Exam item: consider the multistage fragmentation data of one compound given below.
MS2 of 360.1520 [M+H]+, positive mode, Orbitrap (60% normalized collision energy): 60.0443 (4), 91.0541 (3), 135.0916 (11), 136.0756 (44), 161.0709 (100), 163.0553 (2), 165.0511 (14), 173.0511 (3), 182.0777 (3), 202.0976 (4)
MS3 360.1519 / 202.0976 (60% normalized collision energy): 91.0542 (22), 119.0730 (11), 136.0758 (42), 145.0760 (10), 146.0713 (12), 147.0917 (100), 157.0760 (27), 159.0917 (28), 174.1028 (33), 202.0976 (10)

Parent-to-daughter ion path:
C19H20F2N3O2+, minus C8H8F2O gives C11H12N3O+
1. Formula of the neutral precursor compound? C19H19F2N3O2
2. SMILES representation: O=C(Nc1ccc2c(n1)CCC2)N1CC(O)CC1c1ccc(F)c(F)c1
